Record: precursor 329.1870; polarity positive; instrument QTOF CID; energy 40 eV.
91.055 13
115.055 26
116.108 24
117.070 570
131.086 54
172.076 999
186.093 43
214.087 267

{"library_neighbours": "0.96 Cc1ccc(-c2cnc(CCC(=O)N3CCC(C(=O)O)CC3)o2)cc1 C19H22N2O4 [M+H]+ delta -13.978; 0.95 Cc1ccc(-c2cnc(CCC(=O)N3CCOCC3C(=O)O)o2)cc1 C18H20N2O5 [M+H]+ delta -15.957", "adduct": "[M+H]+", "neutral_mass": "328.1787", "candidate_formulas": "C14H27F3N2OS (+0.3 ppm), C19H24N2O3 (+3.1 ppm), C24H24O (-9.1 ppm); 38 CHNOPSFCl formulas within 10 ppm", "formula": "C19H24N2O3", "smiles": "C1OC(C)CN(C(=O)CCc2ncc(-c3ccc(C)cc3)o2)C1C"}
